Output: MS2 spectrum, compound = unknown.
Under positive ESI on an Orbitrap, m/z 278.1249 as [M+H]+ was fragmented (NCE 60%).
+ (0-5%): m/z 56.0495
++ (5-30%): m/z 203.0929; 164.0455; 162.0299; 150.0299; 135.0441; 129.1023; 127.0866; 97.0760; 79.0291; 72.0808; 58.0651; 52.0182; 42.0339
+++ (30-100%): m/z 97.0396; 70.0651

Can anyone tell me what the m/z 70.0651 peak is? C4H8N+
Predicted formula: C12H15N5O3
Degrees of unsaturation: 8
What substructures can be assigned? amide, lactam, piperazine
Structural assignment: CC1CN(C(=O)c2nccnc2C(N)=O)CC(=O)N1C
